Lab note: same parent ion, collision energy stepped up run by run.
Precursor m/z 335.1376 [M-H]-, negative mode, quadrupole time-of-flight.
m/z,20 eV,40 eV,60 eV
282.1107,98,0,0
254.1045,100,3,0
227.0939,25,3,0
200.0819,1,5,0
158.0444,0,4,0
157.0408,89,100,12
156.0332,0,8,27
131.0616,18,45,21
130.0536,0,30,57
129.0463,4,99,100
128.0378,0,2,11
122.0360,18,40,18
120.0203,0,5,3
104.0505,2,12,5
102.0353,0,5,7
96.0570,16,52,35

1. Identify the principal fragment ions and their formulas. 282.1107 C13H12N7O-, 122.0360 C5H4N3O-, 104.0505 C7H6N-, 96.0570 C4H6N3-
2. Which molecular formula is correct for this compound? C16H16N8O
3. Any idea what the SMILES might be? Cc1cc(NC(=O)Cc2ccc(-n3cnnn3)cc2)n(CCC#N)n1
4. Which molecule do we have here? N-[1-(2-cyanoethyl)-3-methyl-1H-pyrazol-5-yl]-2-[4-(1H-1,2,3,4-tetrazol-1-yl)phenyl]acetamide
